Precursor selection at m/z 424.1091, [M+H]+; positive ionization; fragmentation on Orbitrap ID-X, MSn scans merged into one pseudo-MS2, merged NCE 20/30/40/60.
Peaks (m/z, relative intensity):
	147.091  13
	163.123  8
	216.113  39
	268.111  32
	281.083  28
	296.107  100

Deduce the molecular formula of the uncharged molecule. C19H22ClN3O4S
Proposed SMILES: Cc1cc2c(cc1NC(=O)C(C)(C)Oc1ccc(Cl)cc1)N(C)S(=O)(=O)N2C
